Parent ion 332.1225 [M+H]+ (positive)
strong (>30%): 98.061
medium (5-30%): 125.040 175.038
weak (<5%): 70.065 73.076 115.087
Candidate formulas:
C14H16F3N3O3 (+2.6 ppm), C20H17N3S (+2.7 ppm), C17H21N3S2 (-7.4 ppm), C12H16ClF2N7 (+8.6 ppm), C12H15F6N3O (+9.9 ppm); 59 CHNOPSFCl formulas within 10 ppm
Molecular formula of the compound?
C14H16F3N3O3
Precursor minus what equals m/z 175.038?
C6H11N3O2
What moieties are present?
lactam; urea; benzene ring; aryl fluoride
Connectivity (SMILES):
c1(OC(F)F)ccc(CNC(=O)NC2CC(=O)N(C)C2)cc1F
Instrument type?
Bruker timsTOF Pro 2
Which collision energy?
40 eV
CCS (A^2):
167.5
